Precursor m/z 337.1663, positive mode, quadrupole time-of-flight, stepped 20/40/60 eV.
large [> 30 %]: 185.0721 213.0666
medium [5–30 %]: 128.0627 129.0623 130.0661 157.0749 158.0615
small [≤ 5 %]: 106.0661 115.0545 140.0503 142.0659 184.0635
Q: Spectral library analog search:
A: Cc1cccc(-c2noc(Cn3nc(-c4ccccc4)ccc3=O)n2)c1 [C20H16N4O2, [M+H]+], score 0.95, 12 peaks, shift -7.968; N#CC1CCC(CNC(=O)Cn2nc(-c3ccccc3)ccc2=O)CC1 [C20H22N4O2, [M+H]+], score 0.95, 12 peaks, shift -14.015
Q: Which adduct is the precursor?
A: [M+H]+
Q: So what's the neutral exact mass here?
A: 336.1586
Q: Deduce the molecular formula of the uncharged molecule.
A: C19H20N4O2
Q: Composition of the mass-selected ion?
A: C19H21N4O2+
Q: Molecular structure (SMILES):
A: N#CC1(CNC(=O)Cn2nc(-c3ccccc3)ccc2=O)CCCC1
